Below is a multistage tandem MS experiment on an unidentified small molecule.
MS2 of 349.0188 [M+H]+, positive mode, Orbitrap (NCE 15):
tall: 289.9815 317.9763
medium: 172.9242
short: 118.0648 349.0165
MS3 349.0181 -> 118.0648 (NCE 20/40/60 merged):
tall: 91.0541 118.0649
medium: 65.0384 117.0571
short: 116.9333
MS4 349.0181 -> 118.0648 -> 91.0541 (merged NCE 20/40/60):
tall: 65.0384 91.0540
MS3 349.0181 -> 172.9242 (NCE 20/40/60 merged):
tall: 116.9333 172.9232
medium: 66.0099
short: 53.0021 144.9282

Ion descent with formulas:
C15H14BrN2O3+ -(C7H6BrNO3)-> C8H8N+ -(CHN)-> C7H7+
C15H14BrN2O3+ -(C10H12N2O)-> C5H2BrO2+
Q: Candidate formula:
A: C15H13BrN2O3
Q: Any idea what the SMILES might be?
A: CNC(=O)C1Cc2ccccc2N1C(=O)c1ccc(Br)o1
